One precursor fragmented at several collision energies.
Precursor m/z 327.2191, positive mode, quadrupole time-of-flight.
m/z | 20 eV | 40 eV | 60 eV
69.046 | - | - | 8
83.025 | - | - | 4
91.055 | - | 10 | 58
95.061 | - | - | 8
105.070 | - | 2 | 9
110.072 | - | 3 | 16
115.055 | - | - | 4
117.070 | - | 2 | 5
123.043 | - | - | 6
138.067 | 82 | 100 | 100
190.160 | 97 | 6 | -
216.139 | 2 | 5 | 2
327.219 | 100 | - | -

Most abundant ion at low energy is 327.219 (C19H27N4O+); at high energy it is 138.067 (C6H8N3O+).
Question: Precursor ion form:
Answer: [M+H]+
Question: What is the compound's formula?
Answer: C19H26N4O
Question: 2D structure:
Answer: Cc1cnn(C)c1NC(=O)N1CCC(C)(C)C(c2ccccc2)C1
